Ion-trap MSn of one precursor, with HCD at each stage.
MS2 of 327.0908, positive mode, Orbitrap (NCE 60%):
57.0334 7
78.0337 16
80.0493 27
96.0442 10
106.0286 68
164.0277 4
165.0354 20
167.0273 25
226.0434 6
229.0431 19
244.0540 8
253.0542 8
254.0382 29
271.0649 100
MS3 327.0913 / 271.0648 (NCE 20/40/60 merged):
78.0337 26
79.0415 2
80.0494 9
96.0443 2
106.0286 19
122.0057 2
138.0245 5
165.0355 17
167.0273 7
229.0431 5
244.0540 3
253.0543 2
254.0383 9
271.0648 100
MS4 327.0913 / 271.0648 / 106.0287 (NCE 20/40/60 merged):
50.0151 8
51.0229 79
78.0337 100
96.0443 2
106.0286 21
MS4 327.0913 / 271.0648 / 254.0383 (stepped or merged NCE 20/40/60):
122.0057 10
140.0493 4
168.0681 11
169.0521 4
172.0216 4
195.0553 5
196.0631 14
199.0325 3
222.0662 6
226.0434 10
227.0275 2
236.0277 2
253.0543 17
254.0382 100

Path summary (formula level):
C16H15N4O2S+, minus C3H4O gives C13H11N4OS+, minus C7H7N3S gives C6H4NO+
C16H15N4O2S+, minus C3H4O gives C13H11N4OS+, minus H3N gives C13H8N3OS+
1. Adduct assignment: [M+H]+
2. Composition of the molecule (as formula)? C16H14N4O2S
3. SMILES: n1cccc(C(=O)Nc2ccc3nc(NC(=O)CC)sc3c2)c1
4. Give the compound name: N-[2-(propionylamino)-1,3-benzothiazol-6-yl]nicotinamide
